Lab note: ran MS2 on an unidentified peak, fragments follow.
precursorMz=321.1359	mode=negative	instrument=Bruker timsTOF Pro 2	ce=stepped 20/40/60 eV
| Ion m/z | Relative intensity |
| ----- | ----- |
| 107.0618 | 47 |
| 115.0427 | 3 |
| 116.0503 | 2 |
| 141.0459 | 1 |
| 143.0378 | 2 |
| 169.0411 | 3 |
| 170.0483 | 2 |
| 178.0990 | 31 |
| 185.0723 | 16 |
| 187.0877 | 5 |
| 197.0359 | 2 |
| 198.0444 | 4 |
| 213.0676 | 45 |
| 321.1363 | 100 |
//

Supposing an [M-H]- ion, M works out to 321.1359 + 1.0073 = 322.1432 Da.
The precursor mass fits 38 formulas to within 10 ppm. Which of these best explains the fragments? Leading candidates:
C18H18N4O2 +0.6 ppm, 100%
C15H19FN4O3 -2.9 ppm, 99%
C15H22N4O2S -9.8 ppm, 99%
Candidate C18H18N4O2 preferred (+0.6 ppm, RDBE 12); candidates such as C15H19FN4O3 achieve the same coverage only with more heteroatom kinds.
Main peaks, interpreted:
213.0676 C12H9N2O2-, loss of C6H8N2
187.0877 C11H11N2O-, loss of C7H6N2O
185.0723 C11H9N2O-, loss of C7H8N2O
178.0990 C9H12N3O-, loss of C9H5NO
107.0618 C6H7N2-, loss of C12H10N2O2
Explained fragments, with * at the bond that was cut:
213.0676 *C(=O)CN(C)C(=O)c1ccc2cc[nH]c2c1
187.0877 *CN(C)C(=O)c1ccc2cc[nH]c2c1
185.0723 *CN(C)C(=O)c1ccc2cc[nH]c2c1
178.0990 *N(C)CC(=O)Nc1cccc(C)n1
The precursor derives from 2-[1-(1H-indol-6-yl)-N-methylformamido]-N-(6-methylpyridin-2-yl)acetamide (C18H18N4O2), SMILES Cc1cccc(NC(=O)CN(C)C(=O)c2ccc3cc[nH]c3c2)n1.
